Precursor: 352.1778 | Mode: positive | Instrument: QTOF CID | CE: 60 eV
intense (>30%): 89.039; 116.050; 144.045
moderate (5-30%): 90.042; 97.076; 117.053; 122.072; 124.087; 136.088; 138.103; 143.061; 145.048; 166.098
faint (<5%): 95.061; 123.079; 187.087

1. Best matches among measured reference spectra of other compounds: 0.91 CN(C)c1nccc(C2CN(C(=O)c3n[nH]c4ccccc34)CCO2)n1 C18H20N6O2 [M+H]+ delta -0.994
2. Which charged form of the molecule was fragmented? [M+H]+
3. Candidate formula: C19H21N5O2
4. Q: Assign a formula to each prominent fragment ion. 166.098 C8H12N3O+, 144.045 C9H6NO+, 143.061 C9H7N2+, 138.103 C7H12N3+, 136.088 C7H10N3+, 124.087 C6H10N3+, 122.072 C6H8N3+, 116.050 C8H6N+
5. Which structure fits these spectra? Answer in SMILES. CN(C)c1nccc(C2CN(C(=O)c3cc4ccccc4[nH]3)CCO2)n1
